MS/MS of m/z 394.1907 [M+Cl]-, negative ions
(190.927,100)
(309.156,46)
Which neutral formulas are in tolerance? C13H29N9OS (-0.8 ppm), C20H29N3O3 (+1.1 ppm), C15H30ClN7O (+3.5 ppm), C15H29F4N3O2 (+4.8 ppm); 16 CHNOPSFCl formulas within 5 ppm
Formula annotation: C20H29N3O3
MS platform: Orbitrap ID-X
Collision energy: NCE 20%
